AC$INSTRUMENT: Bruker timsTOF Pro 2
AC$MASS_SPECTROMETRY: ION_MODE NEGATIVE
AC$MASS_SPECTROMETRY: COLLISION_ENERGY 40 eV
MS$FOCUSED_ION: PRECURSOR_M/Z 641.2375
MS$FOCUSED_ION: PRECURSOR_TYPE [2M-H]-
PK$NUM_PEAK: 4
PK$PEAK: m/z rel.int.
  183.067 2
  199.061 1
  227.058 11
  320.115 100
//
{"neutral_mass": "321.1226", "formula": "C17H15N5O2", "smiles": "O=C(CNC(=O)c1cccc(-c2ncn[nH]2)c1)Nc1ccccc1"}
